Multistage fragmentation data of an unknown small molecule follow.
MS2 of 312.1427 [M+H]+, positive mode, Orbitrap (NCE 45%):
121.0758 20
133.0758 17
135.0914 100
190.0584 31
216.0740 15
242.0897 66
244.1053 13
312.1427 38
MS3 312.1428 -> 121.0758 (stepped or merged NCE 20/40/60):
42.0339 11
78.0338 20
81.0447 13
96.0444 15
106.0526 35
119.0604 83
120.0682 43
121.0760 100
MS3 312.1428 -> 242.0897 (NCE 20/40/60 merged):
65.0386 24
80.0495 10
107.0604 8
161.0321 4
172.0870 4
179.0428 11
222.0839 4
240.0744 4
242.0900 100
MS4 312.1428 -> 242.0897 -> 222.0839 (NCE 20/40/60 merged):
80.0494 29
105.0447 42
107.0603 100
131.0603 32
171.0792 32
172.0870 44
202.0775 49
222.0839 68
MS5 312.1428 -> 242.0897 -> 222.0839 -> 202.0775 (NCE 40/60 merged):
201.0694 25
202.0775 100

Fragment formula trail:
C14H17F3N5+ -(C7H8F3N3)-> C7H9N2+
C14H17F3N5+ -(C3H6N2)-> C11H11F3N3+ -(FH)-> C11H10F2N3+ -(FH)-> C11H9FN3+
- Formula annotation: C14H16F3N5
- SMILES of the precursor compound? Cc1cc(C(F)(F)F)nc(N2CCC(c3ncc[nH]3)CC2)n1
